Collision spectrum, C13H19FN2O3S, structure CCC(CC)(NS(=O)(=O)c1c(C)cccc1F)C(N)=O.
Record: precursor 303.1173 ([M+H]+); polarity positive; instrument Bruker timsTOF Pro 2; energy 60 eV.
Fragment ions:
83.0302 (52), 89.0394 (9), 109.0454 (100), 137.0528 (3)
